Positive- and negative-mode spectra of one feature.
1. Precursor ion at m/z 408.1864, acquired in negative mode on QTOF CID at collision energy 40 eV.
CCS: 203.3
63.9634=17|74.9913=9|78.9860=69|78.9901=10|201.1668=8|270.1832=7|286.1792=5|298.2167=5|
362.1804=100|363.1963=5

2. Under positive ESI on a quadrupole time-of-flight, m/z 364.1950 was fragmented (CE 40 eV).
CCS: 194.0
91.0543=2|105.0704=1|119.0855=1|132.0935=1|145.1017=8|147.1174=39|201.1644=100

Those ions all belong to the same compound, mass 363.1882 from 408.1864 as [M+HCOO]-; 363.1877 from 364.1950 as [M+H]+.
Proposed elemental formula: C20H29NO3S
Which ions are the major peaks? from the [M+HCOO]- precursor, 362.1804 C20H28NO3S-, 298.2167 C20H28NO-, 78.9860 CH3O2S-, 74.9913 C2H3OS-, 63.9634 O2S-
Proposed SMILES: CC(C)(C)c1ccc(C2(C(=O)NC3CCS(=O)(=O)C3)CCCC2)cc1
